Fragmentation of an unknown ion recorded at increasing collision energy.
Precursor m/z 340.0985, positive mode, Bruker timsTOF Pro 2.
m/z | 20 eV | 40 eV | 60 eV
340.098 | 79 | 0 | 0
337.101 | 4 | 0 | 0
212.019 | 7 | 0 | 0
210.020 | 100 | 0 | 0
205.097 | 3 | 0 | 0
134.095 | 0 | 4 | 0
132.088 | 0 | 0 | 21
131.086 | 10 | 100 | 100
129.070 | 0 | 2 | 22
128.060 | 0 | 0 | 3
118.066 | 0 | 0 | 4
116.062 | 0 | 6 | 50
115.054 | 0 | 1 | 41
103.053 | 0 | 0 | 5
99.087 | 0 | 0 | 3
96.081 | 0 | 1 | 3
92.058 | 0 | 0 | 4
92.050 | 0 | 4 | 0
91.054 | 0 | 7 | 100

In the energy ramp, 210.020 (C7H9NNaO3S+) starts as the base peak and 91.054 (C7H7+) ends as it.
Anyone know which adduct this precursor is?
[M+Na]+
Which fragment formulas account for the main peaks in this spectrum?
210.020 C7H9NNaO3S+, 131.086 C10H11+, 129.070 C10H9+, 116.062 C9H8+, 115.054 C9H7+, 91.054 C7H7+
Anyone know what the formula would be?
C17H19NO3S
Which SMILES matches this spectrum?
COc1ccc(S(=O)(=O)NC2CCc3cc(C)ccc32)cc1
